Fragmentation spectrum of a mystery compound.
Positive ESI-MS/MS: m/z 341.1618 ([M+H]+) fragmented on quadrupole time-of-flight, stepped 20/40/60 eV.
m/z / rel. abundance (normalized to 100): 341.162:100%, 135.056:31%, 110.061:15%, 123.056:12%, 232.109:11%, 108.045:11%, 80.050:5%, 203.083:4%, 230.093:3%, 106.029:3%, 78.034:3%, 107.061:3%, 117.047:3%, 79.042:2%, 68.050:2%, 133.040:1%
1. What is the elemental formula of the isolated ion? C18H21N4O3+
2. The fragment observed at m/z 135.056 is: C7H7N2O+
3. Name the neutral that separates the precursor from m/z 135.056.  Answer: C11H14N2O2
4. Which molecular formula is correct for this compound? C18H20N4O3
5. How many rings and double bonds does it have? 11
6. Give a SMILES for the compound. c1(C)onc(C)c1CN(Cc1c(C)noc1C)C(=O)c1cccnc1
